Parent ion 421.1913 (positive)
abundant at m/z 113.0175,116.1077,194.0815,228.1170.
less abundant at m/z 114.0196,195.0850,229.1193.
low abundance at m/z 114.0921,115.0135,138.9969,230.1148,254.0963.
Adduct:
[M+H]+
Formula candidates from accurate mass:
C20H28N4O4S (+2.1 ppm), C17H26F2N4O6 (+4.7 ppm), C21H29FN4S2 (+5.4 ppm), C20H25FN4O5 (+7.4 ppm), C20H31F3N2S2 (-9.6 ppm); 145 CHNOPSFCl formulas within 10 ppm
Assigned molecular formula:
C20H28N4O4S
Top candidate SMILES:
c1sc(NC(=O)c2[nH]c(CC)c(C(=O)OC)c2C)nc1CN1CC(C)OC(C)C1
Instrument:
Bruker timsTOF Pro 2
Energy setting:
40 eV
CCS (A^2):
213.4
